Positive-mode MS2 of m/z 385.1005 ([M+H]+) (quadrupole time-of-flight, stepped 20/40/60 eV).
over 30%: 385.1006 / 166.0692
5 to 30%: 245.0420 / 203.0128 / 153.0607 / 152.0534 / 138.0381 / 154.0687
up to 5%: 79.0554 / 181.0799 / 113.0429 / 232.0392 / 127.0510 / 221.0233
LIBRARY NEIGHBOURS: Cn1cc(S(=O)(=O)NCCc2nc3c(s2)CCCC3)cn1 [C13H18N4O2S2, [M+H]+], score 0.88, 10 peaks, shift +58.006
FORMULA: C15H20N4O4S2
SMILES: Cn1cc(S(=O)(=O)NCCc2nc3c(s2)CCCC3)c(=O)n(C)c1=O
